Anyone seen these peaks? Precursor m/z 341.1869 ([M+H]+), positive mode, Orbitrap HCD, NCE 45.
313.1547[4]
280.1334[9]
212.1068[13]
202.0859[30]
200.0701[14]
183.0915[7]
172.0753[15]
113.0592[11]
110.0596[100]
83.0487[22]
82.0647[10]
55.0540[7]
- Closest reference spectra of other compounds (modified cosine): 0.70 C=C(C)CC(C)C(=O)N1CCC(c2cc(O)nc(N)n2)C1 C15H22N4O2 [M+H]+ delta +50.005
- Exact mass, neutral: 340.1787
- Elemental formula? C20H24N2O3
- Proposed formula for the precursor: C20H25N2O3+
- Give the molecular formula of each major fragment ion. 202.0859 C12H12NO2+; 200.0701 C12H10NO2+; 172.0753 C11H10NO+; 110.0596 C6H8NO+; 83.0487 C5H7O+
- Canonical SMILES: COCC1(C(=O)Nc2ccc(Oc3ccc(C)cc3)cc2)CCNC1
